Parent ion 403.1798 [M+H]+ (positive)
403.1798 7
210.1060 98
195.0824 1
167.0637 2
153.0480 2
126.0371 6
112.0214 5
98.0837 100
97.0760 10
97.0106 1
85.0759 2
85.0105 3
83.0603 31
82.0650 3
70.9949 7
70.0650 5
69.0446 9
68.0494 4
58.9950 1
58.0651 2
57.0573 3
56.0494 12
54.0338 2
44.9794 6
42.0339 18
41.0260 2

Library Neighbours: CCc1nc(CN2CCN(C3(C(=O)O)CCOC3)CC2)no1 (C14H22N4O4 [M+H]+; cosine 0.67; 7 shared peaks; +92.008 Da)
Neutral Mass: 402.1726
Formula: C20H26N4O3S
Fragments: 210.1060 C10H16N3S+; 98.0837 C5H10N2+; 83.0603 C4H7N2+; 56.0494 C3H6N+; 42.0339 C2H4N+
Smiles: c1(C(=O)OCC)ccccc1NC(=O)CN1CCN(Cc2csc(C)n2)CC1
Instrument: Orbitrap ID-X, MSn scans merged into one pseudo-MS2
Collision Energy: stepped or merged NCE 20/30/40/60
